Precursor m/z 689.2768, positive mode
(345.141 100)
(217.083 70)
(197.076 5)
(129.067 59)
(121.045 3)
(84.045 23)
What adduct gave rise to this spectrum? [2M+H]+
Neutral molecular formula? C19H18F2N2O2
State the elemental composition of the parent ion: C38H37F4N4O4+
Formula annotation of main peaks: 345.141 C19H19F2N2O2+; 217.083 C14H11F2+; 129.067 C5H9N2O2+
Proposed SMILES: c1c(F)cccc1C(Cc1cccc(F)c1)NC(=O)C1CCC(=O)N1
Instrument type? Bruker timsTOF Pro 2
Which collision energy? 20/40/60 eV combined
CCS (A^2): 243.4
